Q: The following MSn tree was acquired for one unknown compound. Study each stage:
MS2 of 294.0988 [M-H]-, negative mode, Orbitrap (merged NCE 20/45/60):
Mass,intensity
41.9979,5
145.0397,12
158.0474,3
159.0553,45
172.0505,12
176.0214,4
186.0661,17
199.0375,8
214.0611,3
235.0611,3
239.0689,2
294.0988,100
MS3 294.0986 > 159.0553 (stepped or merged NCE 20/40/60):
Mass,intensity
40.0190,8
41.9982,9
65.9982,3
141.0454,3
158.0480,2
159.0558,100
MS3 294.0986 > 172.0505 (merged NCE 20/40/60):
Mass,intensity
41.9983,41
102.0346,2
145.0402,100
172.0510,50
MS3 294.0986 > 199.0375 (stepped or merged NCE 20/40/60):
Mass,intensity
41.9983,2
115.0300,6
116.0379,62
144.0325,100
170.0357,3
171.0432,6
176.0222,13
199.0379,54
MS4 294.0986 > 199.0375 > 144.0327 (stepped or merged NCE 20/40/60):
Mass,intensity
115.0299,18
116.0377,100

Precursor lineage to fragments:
C15H12N5O2- -(C6H6N2O)-> C9H6N3O-
C15H12N5O2- -(C5H7N2)-> C10H5N3O2- -(C2HNO)-> C8H4N2O-
{"formula": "C15H13N5O2", "name": "N-methyl-N-[(4-oxo-3,4-dihydroquinazolin-2-yl)methyl]pyrazine-2-carboxamide", "smiles": "CN(Cc1nc(=O)c2ccccc2[nH]1)C(=O)c1cnccn1"}
